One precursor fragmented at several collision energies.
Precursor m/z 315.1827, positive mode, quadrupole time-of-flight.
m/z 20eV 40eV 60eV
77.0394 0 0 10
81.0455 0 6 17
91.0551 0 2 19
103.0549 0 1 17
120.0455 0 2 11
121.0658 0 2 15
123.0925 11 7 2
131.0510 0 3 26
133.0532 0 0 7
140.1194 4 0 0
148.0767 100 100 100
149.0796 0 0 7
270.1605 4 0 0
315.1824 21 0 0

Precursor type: [M+H]+
Formula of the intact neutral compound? C17H22N4O2
What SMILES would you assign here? CC(C)n1ccc(CNC(=O)C2NCCOc3ccccc32)n1
